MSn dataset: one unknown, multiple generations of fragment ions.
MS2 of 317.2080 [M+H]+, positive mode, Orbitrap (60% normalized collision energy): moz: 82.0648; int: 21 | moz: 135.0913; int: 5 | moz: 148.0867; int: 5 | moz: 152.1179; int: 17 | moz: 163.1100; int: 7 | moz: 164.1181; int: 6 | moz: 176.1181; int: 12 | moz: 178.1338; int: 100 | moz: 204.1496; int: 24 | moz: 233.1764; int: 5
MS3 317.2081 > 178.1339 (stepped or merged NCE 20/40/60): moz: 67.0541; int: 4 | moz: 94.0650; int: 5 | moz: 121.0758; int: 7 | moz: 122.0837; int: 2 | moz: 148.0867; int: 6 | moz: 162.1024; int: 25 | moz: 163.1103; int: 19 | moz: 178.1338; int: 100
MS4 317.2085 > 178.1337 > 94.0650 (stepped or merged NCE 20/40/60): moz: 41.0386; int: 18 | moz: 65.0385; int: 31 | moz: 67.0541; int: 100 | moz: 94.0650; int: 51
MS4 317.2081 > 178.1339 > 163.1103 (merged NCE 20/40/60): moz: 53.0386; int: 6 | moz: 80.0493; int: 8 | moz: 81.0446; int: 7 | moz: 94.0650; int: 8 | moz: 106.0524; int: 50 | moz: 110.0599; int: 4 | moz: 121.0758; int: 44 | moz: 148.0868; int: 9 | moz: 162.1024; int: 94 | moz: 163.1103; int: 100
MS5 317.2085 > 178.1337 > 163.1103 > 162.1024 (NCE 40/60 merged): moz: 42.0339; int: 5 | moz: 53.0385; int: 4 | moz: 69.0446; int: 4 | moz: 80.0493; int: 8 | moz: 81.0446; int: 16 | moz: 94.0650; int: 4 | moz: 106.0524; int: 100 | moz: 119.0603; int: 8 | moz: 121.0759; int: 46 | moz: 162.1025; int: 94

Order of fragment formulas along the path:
C16H25N6O+ -(C6H9N3O)-> C10H16N3+ -(CH3)-> C9H13N3+ -(H)-> C9H12N3+
{"formula": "C16H24N6O", "smiles": "c1(CC)c(C)nc(C)nc1N1CCN(Cc2nnc(C)o2)CC1"}
